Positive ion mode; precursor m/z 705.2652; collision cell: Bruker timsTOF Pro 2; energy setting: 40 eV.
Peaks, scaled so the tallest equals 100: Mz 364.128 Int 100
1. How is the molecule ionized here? [2M+Na]+
2. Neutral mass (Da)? 341.1376
3. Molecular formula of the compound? C18H19N3O4
4. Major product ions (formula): 364.128 C18H19N3NaO4+
